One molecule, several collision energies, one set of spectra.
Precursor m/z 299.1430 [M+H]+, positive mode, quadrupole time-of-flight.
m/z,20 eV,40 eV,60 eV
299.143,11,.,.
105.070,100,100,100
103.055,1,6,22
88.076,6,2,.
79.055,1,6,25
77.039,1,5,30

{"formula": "C14H22N2O3S", "name": "[(4-methylphenyl)methyl][2-(morpholine-4-sulfonyl)ethyl]amine", "smiles": "O=S(=O)(CCNCc1ccc(C)cc1)N1CCOCC1"}
